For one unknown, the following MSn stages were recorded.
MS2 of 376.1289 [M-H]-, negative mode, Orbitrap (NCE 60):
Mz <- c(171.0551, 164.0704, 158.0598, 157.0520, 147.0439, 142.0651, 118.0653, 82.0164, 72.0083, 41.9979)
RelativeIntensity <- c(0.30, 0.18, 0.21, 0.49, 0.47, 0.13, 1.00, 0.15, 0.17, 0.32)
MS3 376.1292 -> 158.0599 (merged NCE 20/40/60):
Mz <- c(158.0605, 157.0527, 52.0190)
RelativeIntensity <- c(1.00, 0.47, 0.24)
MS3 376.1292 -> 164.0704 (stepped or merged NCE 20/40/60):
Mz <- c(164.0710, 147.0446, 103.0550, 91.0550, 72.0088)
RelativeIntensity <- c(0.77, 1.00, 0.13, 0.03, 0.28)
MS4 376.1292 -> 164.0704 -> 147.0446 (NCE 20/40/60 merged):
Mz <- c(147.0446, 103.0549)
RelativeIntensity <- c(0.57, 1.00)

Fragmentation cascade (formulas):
C21H18N3O4- -(C11H10N2O3)-> C10H8NO-
C21H18N3O4- -(C12H8N2O2)-> C9H10NO2- -(H3N)-> C9H7O2-
{"formula": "C21H19N3O4", "smiles": "O=C(Cn1nc(-c2ccccc2)ccc1=O)NC(Cc1ccccc1)C(=O)O"}
